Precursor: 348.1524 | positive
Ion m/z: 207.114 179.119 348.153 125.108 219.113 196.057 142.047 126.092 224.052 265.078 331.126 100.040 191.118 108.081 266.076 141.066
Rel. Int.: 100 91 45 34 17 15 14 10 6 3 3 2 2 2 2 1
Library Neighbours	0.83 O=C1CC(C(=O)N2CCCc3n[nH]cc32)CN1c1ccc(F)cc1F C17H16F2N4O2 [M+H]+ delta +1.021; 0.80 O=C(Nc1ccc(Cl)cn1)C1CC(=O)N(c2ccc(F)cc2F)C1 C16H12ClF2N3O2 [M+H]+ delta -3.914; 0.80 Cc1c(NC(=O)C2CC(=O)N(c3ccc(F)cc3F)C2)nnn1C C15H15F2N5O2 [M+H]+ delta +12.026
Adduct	[M+H]+
Neutral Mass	347.1445
Formula	C18H19F2N3O2
Smiles	O=C1CC(c2nc(CC3CCCC3)no2)CN1c1c(F)cccc1F
Name	4-[3-(cyclopentylmethyl)-1,2,4-oxadiazol-5-yl]-1-(2,6-difluorophenyl)pyrrolidin-2-one
Instrument	Bruker timsTOF Pro 2
Collision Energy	20 eV
Ccs	178.3
